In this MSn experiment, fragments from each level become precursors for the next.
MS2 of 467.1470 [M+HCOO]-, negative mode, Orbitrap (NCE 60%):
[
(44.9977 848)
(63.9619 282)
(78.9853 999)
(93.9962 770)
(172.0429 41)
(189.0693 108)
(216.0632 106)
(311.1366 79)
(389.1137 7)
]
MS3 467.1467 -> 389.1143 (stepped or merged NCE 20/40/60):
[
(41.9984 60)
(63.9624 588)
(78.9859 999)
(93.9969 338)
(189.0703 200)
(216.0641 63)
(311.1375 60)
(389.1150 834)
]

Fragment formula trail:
C19H26F3N2O6S- -(C2H6O3)-> C17H20F3N2O3S-
formula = C18H25F3N2O4S
smiles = COC1(CNC(=O)CCc2ccc(C(F)(F)F)cc2)CCN(S(C)(=O)=O)CC1
